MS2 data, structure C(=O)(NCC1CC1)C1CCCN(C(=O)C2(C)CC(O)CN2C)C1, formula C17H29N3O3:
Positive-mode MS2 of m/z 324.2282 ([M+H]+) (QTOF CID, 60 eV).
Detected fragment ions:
m/z | norm. int. | ion
96.081 | 100 | C6H10N+
114.092 | 61 | C6H12NO+
81.058 | 12 | C5H7N+
80.050 | 8 | C5H6N+
Ion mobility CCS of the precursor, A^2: 177.4
